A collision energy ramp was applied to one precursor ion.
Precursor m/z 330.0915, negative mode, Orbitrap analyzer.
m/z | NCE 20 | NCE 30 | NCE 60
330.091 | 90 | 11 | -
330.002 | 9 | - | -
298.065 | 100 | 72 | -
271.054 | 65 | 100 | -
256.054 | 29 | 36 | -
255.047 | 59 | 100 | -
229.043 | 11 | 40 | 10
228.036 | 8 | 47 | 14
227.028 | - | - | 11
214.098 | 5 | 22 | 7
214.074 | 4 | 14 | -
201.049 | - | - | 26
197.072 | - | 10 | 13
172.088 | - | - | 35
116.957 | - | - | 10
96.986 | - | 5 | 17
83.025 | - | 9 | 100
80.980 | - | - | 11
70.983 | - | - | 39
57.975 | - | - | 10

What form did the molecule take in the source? [M-H]-
Q: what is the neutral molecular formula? C16H17N3O3S
Identify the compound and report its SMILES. COc1cccc2c1N(C(=O)c1csc(NC(C)=O)n1)CCC2
